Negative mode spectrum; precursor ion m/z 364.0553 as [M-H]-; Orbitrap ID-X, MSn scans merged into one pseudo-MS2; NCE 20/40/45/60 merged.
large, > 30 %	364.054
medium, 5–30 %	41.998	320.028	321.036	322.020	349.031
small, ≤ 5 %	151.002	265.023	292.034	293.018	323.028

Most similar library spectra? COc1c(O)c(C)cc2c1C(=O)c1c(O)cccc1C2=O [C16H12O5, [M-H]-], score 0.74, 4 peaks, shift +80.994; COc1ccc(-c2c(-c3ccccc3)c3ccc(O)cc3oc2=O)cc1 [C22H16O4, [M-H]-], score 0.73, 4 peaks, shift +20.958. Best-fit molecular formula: C19H12FN3O2S. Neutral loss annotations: CH3 (a methyl radical) to 349.031, C2H3N (acetonitrile) to 323.028. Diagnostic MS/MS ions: 41.998 = cyanate. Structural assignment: CC1=NN=C(c2cc3c(F)cccc3s2)c2cc3oc(=O)[nH]c3cc2C1. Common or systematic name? Afizagabar.
